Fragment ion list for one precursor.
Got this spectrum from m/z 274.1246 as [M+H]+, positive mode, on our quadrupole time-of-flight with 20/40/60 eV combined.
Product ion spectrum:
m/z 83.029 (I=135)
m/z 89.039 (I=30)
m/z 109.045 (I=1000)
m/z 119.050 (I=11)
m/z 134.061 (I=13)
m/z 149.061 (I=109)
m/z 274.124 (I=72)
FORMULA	C16H16FNO2
GROUPS	amide; methoxy; benzene ring; aryl fluoride
SMILES	COCc1cccc(C(=O)NCc2ccc(F)cc2)c1
NAME	N-[(4-fluorophenyl)methyl]-3-(methoxymethyl)benzamide
